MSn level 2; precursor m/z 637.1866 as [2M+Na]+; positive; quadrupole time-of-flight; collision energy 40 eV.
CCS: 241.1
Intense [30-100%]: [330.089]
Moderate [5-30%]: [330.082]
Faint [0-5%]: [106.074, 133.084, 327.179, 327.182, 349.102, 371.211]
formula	C14H17N3O3S
